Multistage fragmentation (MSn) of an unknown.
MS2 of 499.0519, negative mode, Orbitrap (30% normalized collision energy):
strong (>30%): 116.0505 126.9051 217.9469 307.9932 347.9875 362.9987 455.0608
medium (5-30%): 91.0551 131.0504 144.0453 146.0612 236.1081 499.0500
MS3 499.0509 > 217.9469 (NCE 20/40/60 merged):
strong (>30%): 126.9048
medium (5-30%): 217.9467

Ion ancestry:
C23H20IN2O3- -(C17H15NO3)-> C6H5IN-
1. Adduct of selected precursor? [M-H]-
2. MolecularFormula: C23H21IN2O3
3. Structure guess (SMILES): O=C(O)c1cc(I)ccc1NC(=O)C(Cc1ccccc1)NCc1ccccc1
